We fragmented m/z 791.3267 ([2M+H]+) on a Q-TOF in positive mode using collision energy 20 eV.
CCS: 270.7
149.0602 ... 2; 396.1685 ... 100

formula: C20H21N5O4
smiles: CCOc1ccccc1C(=O)N1CCCC1c1nc(-c2cc(C(N)=O)c[nH]2)no1
